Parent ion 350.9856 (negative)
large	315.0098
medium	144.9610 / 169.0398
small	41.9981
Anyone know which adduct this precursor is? [M+Cl]-. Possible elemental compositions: C11H9FN2O6S (-1.1 ppm), C16H10Cl2N2O (-2.6 ppm), C13H10ClFO6 (+3.8 ppm); 49 CHNOPSFCl formulas within 5 ppm. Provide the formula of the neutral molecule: C16H10Cl2N2O. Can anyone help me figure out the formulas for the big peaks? 169.0398 C10H5N2O-; 144.9610 C6H3Cl2-; 41.9981 CNO-. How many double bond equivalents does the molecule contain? 12. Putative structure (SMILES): O=C(Nc1cnc2ccccc2c1)c1ccc(Cl)c(Cl)c1. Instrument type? Orbitrap ID-X. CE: NCE 15/20/60 merged.
